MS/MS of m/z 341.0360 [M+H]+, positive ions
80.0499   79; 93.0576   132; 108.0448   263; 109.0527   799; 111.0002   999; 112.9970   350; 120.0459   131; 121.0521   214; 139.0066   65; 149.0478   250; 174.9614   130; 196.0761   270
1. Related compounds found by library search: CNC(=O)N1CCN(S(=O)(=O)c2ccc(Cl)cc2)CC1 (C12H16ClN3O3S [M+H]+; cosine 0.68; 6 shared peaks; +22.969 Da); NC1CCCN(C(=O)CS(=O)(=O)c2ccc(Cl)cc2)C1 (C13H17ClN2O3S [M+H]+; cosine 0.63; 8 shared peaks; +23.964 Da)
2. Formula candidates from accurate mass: C14H13ClN2O4S (+0.8 ppm), C16H14Cl2O4 (+5.3 ppm), C14H16Cl2F2OS (+6.0 ppm), C14H10ClFN2O5 (+7.3 ppm); 133 CHNOPSFCl formulas within 10 ppm
3. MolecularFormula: C14H13ClN2O4S
4. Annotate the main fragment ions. 174.9614 C6H4ClO2S+; 120.0459 C7H6NO+; 111.0002 C6H4Cl+; 108.0448 C6H6NO+; 93.0576 C6H7N+
5. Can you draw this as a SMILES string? NC(=O)COc1cccc(NS(=O)(=O)c2ccc(Cl)cc2)c1
6. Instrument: Bruker timsTOF Pro 2
7. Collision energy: 40 eV
8. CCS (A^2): 176.4
